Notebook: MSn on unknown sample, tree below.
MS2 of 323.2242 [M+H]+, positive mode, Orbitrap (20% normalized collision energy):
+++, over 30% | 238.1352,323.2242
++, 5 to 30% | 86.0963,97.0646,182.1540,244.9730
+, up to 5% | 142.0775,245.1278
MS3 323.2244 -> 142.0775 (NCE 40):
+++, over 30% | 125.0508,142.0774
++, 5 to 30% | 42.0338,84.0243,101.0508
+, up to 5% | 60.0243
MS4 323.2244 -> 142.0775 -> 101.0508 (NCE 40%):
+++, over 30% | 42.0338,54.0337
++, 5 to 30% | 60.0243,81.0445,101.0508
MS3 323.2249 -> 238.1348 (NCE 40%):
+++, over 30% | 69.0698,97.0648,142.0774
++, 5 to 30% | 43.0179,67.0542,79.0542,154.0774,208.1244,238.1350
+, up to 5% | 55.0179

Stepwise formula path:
C17H28FN4O+ -(C11H19NO)-> C6H9FN3+ -(C2H3N)-> C4H6FN2+
C17H28FN4O+ -(C5H11N)-> C12H17FN3O+
- Top-ranked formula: C17H27FN4O
- Can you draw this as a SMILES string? Cc1nc(C)c(F)c(NCC2(N3CCCCC3)CCOCC2)n1
